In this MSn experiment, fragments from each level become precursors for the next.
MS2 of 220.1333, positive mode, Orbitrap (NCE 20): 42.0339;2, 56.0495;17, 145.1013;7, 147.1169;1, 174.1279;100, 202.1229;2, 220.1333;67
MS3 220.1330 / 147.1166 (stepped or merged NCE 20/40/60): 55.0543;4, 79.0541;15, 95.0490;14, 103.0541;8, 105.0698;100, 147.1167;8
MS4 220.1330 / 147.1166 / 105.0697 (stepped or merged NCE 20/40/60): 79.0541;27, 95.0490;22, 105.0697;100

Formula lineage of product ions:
C13H18NO2+, minus C2H3NO2 gives C11H15+, minus C3H6 gives C8H9+
- Ionization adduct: [M+H]+
- Which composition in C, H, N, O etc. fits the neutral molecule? C13H17NO2
- Deduced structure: Cc1ccc(C2(C(=O)O)CCNCC2)cc1
- What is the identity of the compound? 4-(4-methylphenyl)piperidine-4-carboxylic acid
